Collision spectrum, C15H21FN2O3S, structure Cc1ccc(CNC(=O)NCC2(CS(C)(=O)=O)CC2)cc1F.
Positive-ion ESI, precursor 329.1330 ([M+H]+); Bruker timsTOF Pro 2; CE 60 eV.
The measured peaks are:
123.0605|100%
103.0545|30%
97.0455|5%
84.0813|7%
83.0494|6%
81.0007|18%
77.0385|21%
67.0544|27%
